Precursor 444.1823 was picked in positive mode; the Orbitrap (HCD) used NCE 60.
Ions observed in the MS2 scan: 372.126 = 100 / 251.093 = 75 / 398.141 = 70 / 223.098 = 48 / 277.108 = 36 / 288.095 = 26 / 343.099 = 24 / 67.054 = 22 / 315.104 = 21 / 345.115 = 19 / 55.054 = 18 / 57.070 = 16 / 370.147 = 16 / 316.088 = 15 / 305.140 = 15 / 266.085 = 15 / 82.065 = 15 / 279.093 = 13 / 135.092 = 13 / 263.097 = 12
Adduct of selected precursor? [M+H]+. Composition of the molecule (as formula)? C25H22FN5O2. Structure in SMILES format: O=C1Cc2cc(-c3c(-c4ccc(F)cc4)nn4c(N5CCC(O)CC5)nccc34)ccc2N1.
